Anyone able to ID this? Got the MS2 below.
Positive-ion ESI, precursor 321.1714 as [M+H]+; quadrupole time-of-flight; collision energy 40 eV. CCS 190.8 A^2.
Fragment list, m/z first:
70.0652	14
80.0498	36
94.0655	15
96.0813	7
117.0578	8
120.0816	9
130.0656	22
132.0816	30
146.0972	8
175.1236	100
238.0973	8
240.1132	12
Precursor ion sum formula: C19H21N4O+
Annotated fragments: 175.1236 C11H15N2+; 132.0816 C9H10N+; 80.0498 C5H6N+
Propose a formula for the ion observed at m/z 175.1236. C11H15N2+
Proposed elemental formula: C19H20N4O
Functional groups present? amide; tertiary amine; nitrile; benzene ring; pyridine; piperidine
Putative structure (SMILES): N#Cc1ccc(NC(=O)CN2CCC(c3ccncc3)CC2)cc1
